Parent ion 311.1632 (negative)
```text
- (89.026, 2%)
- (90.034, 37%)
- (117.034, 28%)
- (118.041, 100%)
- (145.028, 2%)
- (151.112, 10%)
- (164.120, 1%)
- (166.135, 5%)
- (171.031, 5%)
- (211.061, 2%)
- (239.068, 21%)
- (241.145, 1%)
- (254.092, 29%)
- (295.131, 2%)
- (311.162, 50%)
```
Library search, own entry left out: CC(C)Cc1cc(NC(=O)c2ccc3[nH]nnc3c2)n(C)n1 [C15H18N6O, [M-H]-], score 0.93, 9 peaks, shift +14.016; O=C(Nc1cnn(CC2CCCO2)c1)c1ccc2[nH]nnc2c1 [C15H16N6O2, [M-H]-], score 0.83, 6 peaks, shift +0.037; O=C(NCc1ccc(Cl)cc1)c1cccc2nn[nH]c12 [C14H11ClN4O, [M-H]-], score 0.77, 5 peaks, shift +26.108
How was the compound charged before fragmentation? [M-H]-
How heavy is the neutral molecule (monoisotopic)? 312.1699
Formula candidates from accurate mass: C13H29FN2OS2 (-0.2 ppm), C16H20N6O (+2.0 ppm), C14H25N4O2P (-3.3 ppm), C15H24N2O5 (+6.3 ppm), C13H24N6OS (-8.8 ppm); 31 CHNOPSFCl formulas within 10 ppm
Candidate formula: C16H20N6O
Give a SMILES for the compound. Cn1nc(CC(C)(C)C)cc1NC(=O)c1ccc2[nH]nnc2c1
Instrument: Bruker timsTOF Pro 2
Collision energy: 40 eV
Collision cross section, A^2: 189.3
